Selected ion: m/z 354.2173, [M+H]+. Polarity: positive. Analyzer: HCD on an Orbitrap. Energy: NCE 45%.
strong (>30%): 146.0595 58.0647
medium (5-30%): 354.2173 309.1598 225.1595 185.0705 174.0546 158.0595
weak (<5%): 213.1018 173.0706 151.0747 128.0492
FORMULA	C21H27N3O2
SMILES	CN(C)CC1CN(C(=O)c2ccc3ccccc3n2)CC12CCOCC2
